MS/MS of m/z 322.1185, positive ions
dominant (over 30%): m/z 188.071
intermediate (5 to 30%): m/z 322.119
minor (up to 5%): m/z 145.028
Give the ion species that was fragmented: [M+H]+. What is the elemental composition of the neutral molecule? C18H15N3O3. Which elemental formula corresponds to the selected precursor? C18H16N3O3+. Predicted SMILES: O=C(NCCn1cc(-c2ccco2)cn1)c1cc2ccccc2o1. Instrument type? Orbitrap ID-X. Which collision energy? 20% (normalized).
